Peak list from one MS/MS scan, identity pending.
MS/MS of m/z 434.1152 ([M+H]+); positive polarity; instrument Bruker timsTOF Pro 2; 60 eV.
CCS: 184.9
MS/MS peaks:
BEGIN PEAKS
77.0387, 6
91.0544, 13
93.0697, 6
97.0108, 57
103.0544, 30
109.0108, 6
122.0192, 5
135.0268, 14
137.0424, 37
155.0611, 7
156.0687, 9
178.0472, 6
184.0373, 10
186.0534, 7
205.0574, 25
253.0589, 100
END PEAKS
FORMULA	C21H18F3N3O2S
SMILES	Cc1cc(=O)c(C(=O)N2CCCC2c2cccs2)nn1-c1ccccc1C(F)(F)F
NAME	6-methyl-3-[2-(thiophen-2-yl)pyrrolidine-1-carbonyl]-1-[2-(trifluoromethyl)phenyl]-1,4-dihydropyridazin-4-one
